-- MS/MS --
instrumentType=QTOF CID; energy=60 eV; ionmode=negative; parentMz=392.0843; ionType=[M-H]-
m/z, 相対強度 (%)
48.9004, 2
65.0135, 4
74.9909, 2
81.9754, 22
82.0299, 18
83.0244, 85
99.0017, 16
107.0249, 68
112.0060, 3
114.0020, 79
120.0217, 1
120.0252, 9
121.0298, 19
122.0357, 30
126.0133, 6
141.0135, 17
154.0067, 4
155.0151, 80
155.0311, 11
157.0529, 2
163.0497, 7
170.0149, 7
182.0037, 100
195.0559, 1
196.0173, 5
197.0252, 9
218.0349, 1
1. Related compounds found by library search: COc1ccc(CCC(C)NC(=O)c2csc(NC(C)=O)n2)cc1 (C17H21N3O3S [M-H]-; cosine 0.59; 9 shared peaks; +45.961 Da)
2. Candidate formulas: C18H20ClN3O3S (+0.5 ppm), C12H24FNO8S2 (-3.0 ppm), C10H18F3N5O6S (-3.6 ppm), C14H18F2N3O6P (+3.7 ppm); 168 CHNOPSFCl formulas within 10 ppm
3. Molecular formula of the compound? C18H20ClN3O3S
4. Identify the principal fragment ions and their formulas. 182.0037 C6H4N3O2S-, 141.0135 C5H5N2OS-, 126.0133 C4H4N3S-, 121.0298 C7H5O2-, 114.0020 C4H4NOS-, 99.0017 C3H3N2S-, 81.9754 C3NS-
5. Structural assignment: CC(=O)Nc1nc(C(=O)NCC2(c3cccc(Cl)c3)CCOCC2)cs1
